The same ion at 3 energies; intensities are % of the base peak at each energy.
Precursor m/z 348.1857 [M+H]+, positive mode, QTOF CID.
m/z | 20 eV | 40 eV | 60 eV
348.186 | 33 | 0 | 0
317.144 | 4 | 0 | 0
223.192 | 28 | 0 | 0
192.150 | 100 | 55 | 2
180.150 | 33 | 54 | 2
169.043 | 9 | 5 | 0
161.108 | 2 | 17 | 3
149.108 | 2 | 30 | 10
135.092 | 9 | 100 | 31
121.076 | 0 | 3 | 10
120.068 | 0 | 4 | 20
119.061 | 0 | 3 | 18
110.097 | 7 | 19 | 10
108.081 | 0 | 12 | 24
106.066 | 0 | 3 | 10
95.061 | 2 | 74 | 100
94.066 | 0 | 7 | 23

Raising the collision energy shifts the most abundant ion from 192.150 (C11H18N3+) to 95.061 (C5H7N2+).
1. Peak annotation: 223.192 C12H23N4+; 192.150 C11H18N3+; 180.150 C10H18N3+; 161.108 C10H13N2+; 149.108 C9H13N2+; 135.092 C8H11N2+; 120.068 C7H8N2+; 119.061 C7H7N2+
2. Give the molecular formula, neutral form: C17H25N5OS
3. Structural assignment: c1c(C2C(CN(C)C(=O)Nc3ccsc3)CCCN2C)cnn1C
